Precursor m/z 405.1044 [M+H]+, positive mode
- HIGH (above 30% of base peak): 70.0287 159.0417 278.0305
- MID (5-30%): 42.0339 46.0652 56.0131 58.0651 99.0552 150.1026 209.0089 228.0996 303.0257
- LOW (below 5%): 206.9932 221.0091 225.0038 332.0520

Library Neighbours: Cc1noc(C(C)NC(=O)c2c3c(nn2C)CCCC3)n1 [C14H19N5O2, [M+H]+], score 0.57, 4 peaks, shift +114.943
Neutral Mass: 404.0975
Candidate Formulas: C15H16ClF3N6O2 (-1.0 ppm), C10H22ClN6O7P (-1.2 ppm), C16H19F3N4OS2 (+4.7 ppm); 111 CHNOPSFCl formulas within 5 ppm
Formula: C15H16ClF3N6O2
Smiles: CN(C)C(=O)Cn1nc2n(c1=O)CCN(c1ncc(C(F)(F)F)cc1Cl)C2
Instrument: Orbitrap ID-X
Collision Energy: NCE 60%
